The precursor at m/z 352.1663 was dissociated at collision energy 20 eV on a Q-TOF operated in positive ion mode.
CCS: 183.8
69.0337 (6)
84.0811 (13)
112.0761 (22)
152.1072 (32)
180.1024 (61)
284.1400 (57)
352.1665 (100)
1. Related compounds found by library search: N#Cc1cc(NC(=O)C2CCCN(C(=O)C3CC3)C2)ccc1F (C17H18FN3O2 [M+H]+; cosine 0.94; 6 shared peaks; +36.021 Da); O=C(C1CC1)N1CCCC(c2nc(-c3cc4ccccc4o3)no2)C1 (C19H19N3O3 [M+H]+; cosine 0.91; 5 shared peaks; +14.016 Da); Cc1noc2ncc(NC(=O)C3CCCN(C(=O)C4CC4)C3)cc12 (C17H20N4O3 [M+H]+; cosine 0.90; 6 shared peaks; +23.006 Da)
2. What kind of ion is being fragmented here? [M+H]+
3. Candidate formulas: C20H21N3O3 (+2.1 ppm), C15H21F4N3O2 (+5.8 ppm), C15H30ClN3S2 (+5.9 ppm); 51 CHNOPSFCl formulas within 10 ppm
4. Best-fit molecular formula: C20H21N3O3
5. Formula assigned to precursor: C20H22N3O3+
6. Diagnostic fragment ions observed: 84.0811 = tetrahydropyridinium (piperidine type)
7. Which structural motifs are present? amide; benzene ring; piperidine; alkyne
8. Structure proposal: C#CCOc1cccc(-c2noc(C3CCCN(C(=O)C4CC4)C3)n2)c1
